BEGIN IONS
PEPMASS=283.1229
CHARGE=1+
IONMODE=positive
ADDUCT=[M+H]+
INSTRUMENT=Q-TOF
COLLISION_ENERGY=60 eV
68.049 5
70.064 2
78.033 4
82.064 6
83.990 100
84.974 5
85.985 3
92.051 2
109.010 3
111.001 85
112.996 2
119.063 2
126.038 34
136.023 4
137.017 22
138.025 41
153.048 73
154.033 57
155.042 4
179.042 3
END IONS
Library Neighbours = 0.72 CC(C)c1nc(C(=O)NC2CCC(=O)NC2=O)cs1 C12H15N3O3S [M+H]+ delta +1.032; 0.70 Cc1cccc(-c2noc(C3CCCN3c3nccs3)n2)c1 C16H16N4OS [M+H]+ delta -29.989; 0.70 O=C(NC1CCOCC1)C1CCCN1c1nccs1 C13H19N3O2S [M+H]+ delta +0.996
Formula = C12H18N4O2S
Fragments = 153.048 C7H9N2S+; 111.001 C4H3N2S+; 83.990 C3H2NS+
Smiles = CC(C)c1nc(C(=O)NC2CCN(C(N)=O)C2)cs1
